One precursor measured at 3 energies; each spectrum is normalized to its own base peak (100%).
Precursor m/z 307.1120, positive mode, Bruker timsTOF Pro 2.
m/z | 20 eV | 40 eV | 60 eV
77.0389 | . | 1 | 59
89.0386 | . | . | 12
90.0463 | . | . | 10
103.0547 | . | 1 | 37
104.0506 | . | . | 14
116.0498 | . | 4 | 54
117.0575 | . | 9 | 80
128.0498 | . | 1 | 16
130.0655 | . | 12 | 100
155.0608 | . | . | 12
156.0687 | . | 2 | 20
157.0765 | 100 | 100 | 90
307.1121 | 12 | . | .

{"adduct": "[M+H]+", "fragments": "157.0765 C10H9N2+, 155.0608 C10H7N2+, 128.0498 C9H6N+, 77.0389 C6H5+", "formula": "C15H18N2O3S", "smiles": "C1CCOC1CS(=O)(=O)Cc1ccn(-c2ccccc2)n1"}
